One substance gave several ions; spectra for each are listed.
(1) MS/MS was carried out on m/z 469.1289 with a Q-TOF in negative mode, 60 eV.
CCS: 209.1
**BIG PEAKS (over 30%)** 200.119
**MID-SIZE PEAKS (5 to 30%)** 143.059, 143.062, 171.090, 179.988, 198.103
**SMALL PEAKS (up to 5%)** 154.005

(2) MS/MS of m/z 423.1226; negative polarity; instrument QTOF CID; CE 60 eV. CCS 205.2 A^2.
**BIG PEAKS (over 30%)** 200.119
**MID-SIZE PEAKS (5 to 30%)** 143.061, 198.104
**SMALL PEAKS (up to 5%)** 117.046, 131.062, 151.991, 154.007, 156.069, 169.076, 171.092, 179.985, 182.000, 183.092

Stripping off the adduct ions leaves 424.1307 from 469.1289 as [M+HCOO]-; 424.1299 from 423.1226 as [M-H]-.
{"formula": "C22H21ClN4O3", "fragments": "from the [M+HCOO]- precursor, 200.119 C12H14N3-; 198.103 C12H12N3-; 154.005 C7H5ClNO-; 143.062 C9H7N2-", "smiles": "O=C(CN1C(=O)COc2ccc(Cl)cc21)N1CCC(c2nc3ccccc3[nH]2)CC1", "name": "4-{2-[4-(1H-1,3-benzodiazol-2-yl)piperidin-1-yl]-2-oxoethyl}-6-chloro-3,4-dihydro-2H-1,4-benzoxazin-3-one"}
